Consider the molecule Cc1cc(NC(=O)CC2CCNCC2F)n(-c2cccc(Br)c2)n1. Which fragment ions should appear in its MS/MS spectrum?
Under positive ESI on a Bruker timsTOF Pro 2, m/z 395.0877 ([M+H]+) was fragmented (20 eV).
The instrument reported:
m/z	RelativeIntensity	Ion
82.0656	6	C5H8N+
144.0823	16	C7H11FNO+
252.0134	100	C10H11BrN3+
294.0237	10	C12H13BrN3O+
375.0818	25	C17H20BrN4O+
395.0878	19	C17H21BrFN4O+
